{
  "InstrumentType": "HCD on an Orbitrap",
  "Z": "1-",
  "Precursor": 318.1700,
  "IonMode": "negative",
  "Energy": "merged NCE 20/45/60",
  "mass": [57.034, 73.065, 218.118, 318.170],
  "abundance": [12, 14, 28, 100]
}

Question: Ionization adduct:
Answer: [M-H]-
Question: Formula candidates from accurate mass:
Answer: C13H25F4NO3 (+0.7 ppm), C9H24F3N7S (+2.1 ppm), C16H27F2NOS (-2.7 ppm), C18H25NO4 (-3.4 ppm), C16H24F3NO2 (+4.3 ppm); 10 CHNOPSFCl formulas within 5 ppm
Question: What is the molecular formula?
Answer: C18H25NO4
Question: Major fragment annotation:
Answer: 218.118 C13H16NO2-, 73.065 C4H9O-, 57.034 C3H5O-
Question: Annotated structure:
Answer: CC(C)(C)OC(=O)N1CCC(Cc2ccccc2)(C(=O)O)CC1
